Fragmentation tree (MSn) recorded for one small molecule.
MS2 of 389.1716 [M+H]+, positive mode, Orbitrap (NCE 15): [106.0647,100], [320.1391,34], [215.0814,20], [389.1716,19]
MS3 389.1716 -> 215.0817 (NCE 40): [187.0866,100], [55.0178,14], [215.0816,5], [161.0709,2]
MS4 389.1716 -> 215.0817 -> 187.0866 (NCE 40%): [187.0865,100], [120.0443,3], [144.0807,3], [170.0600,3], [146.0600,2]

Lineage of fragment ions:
C21H21N6O2+ -(C9H10N4)-> C12H11N2O2+ -(CO)-> C11H11N2O+
FORMULA	C21H20N6O2
SMILES	O=C(CCCc1nc(=O)c2ccccc2[nH]1)Nc1ccc(Cn2cncn2)cc1
